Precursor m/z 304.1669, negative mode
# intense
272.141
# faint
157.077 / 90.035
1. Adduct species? [M-H]-
2. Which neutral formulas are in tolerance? C16H23N3O3 (+0.8 ppm), C9H23N9OS (-1.5 ppm), C11H24ClN7O (+3.6 ppm), C15H28ClNO3 (-5.2 ppm), C14H20FN7 (-7.4 ppm); 15 CHNOPSFCl formulas within 10 ppm
3. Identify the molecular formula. C16H23N3O3
4. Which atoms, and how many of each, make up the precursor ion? C16H22N3O3-
5. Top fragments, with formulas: 272.141 C15H18N3O2-, 157.077 C10H9N2-
6. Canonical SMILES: COC(=O)c1[nH]c(C)cc1NC(=O)C(C1CC1)N1CCCC1
7. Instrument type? Bruker timsTOF Pro 2
8. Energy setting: stepped 20/40/60 eV
9. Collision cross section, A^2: 180.9
